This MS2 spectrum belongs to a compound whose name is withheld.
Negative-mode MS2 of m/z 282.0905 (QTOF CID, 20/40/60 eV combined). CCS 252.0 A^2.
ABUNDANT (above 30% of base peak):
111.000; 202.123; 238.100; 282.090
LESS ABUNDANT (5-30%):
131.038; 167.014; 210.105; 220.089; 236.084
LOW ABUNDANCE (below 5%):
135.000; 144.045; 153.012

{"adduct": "[M-H]-", "formula": "C14H18ClNO3", "smiles": "CC(C)(C)CN(CC(=O)O)C(=O)c1cccc(Cl)c1", "name": "2-[1-(3-chlorophenyl)-N-(2,2-dimethylpropyl)formamido]acetic acid"}
